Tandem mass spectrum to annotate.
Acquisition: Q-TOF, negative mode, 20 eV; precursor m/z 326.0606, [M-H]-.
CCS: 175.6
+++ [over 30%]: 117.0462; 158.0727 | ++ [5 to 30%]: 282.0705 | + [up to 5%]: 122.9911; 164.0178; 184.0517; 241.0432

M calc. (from [M-H]-): 326.0606 + 1.0073 = 327.0679 Da
Formula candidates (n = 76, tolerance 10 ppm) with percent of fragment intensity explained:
C16H13N3O3S +0.3 ppm, 100%
C11H16F2NO6P -1.4 ppm, 100%
C14H15FNO5P +2.1 ppm, 100%
C13H11F2N3O5 +3.7 ppm, 100%
Peak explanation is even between C16H13N3O3S and C13H11F2N3O5. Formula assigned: C16H13N3O3S (+0.3 ppm, RDBE 12).
Fragment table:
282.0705 C15H12N3OS-, loss of carbon dioxide (CO2)
158.0727 C9H8N3-, loss of C7H4O3S
Annotated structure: 1-{2-[2-(thiophen-2-yl)acetamido]phenyl}-1H-pyrazole-3-carboxylic acid (C16H13N3O3S), O=C(Cc1cccs1)Nc1ccccc1-n1ccc(C(=O)O)n1
